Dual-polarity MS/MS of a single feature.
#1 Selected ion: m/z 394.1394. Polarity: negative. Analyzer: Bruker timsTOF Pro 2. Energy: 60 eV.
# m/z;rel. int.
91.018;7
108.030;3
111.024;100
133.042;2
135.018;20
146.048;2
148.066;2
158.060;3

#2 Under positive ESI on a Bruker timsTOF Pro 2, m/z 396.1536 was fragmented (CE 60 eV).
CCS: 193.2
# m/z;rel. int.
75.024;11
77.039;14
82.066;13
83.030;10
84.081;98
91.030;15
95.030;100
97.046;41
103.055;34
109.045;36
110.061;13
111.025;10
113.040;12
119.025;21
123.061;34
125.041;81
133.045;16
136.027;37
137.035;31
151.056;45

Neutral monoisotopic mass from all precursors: 395.1467 from 394.1394 as [M-H]-, 395.1463 from 396.1536 as [M+H]+.
Q: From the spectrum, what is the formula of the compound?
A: C19H20F3N3O3
Q: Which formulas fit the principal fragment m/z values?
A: from the [M-H]- precursor, 91.018 C6H3O-
Q: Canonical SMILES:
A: O=C(Nc1cccnc1OCC(F)F)N1CCC(Oc2ccc(F)cc2)CC1
Q: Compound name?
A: N-[2-(2,2-difluoroethoxy)pyridin-3-yl]-4-(4-fluorophenoxy)piperidine-1-carboxamide
